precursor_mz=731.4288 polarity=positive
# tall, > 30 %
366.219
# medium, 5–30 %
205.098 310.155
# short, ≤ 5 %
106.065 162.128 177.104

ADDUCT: [2M+H]+
NEUTRAL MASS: 365.2103
FORMULA: C22H27N3O2
RDBE: 11
GROUPS: amide; lactam; benzene ring; pyridine
SMILES: CCC(C)c1ccccc1N1CC(C(=O)NCc2ccc(C)nc2)CC1=O
INSTRUMENT: Bruker timsTOF Pro 2
COLLISION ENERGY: 20/40/60 eV combined
CCS: 260.3
